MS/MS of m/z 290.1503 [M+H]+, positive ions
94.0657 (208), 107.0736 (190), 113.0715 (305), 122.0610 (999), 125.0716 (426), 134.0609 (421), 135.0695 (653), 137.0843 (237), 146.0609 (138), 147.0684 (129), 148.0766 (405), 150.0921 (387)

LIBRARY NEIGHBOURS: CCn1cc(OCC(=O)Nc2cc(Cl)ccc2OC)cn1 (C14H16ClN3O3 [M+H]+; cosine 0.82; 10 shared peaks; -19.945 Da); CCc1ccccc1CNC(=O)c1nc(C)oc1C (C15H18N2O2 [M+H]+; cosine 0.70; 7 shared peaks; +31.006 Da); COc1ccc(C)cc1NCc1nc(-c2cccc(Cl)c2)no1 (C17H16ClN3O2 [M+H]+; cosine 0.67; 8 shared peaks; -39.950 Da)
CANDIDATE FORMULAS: C15H19N3O3 (+1.3 ppm), C9H20N7O2P (+4.9 ppm), C13H16FN7 (-7.3 ppm); 19 CHNOPSFCl formulas within 10 ppm
FORMULA: C15H19N3O3
GROUPS: amide; methoxy; benzene ring; pyrazole
SMILES: COc1ccc(C)cc1NC(=O)COc1cnn(CC)c1
INSTRUMENT: Bruker timsTOF Pro 2
COLLISION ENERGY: 40 eV
CCS: 177.2
